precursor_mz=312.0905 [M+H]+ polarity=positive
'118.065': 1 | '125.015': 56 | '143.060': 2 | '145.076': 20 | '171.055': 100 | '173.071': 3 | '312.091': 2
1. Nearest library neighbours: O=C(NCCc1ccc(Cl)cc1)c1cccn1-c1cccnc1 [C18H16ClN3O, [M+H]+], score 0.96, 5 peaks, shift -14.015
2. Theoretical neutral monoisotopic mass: 311.0825
3. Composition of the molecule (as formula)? C17H14ClN3O
4. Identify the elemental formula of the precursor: C17H15ClN3O+
5. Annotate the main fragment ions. 171.055 C10H7N2O+, 145.076 C9H9N2+, 125.015 C7H6Cl+
6. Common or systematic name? N-[(3-CHLOROPHENYL)METHYL]-1-(PYRIDIN-3-YL)-1H-PYRROLE-2-CARBOXAMIDE
7. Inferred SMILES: O=C(NCc1cccc(Cl)c1)c1cccn1-c1cccnc1
8. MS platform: Orbitrap ID-X
9. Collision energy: 45% (normalized)
